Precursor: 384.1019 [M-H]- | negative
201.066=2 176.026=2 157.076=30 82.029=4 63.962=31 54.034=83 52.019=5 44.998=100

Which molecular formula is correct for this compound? C19H19N3O4S
Give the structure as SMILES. Cn1nc(-c2ccccc2)cc1C(=O)N1CC(S(=O)(=O)Cc2ccco2)C1
Instrument: Orbitrap ID-X
Collision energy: NCE 60
